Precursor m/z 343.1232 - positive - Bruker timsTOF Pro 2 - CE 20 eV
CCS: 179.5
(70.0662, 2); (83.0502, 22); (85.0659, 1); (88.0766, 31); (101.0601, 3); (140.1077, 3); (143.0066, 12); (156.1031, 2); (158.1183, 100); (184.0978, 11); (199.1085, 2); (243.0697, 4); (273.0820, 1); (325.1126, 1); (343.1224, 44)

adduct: [M+H]+
candidate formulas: C16H20ClFN2O3 (+3.7 ppm), C11H20ClF5N2O2 (+7.5 ppm), C14H28ClO3PS (-7.6 ppm), C9H16F6N4O3 (+9.5 ppm); 79 CHNOPSFCl formulas within 10 ppm
formula: C16H20ClFN2O3
precursor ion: C16H21ClFN2O3+
smiles: CC1CN(C(=O)NCc2ccc(Cl)cc2F)CC2(CCOC2)O1
